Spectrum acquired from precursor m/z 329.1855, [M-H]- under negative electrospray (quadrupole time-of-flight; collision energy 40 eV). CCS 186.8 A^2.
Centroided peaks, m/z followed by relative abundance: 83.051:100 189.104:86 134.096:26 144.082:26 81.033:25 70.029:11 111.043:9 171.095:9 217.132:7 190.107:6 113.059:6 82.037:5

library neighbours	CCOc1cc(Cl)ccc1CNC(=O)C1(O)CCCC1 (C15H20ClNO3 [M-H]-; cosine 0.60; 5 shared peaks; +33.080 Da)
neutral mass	330.1943
formula	C19H26N2O3
precursor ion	C19H25N2O3-
fragments	134.096 C9H12N-, 83.051 C5H7O-, 81.033 C5H5O-
smiles	Cc1cc(C)c(N2CCC(NC(=O)C3(O)CCCC3)C2=O)c(C)c1
